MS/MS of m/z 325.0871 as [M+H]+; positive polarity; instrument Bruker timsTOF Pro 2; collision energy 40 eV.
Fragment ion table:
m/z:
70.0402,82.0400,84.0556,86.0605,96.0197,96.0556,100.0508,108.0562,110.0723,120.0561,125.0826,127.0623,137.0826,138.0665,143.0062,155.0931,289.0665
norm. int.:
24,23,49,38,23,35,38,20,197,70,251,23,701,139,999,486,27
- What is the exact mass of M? 324.0789
- Precursor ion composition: C14H15ClFN4O2+
- What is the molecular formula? C14H14ClFN4O2
- Determine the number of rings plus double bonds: 9
- Contained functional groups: amide, benzene ring, aryl fluoride, aryl chloride
- Identified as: 2-(2-chloro-6-fluorophenyl)-N-[(2R,3S)-2-(1H-1,2,4-triazol-5-yl)oxolan-3-yl]acetamide
- Structure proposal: O=C(Cc1c(F)cccc1Cl)NC1CCOC1c1ncn[nH]1
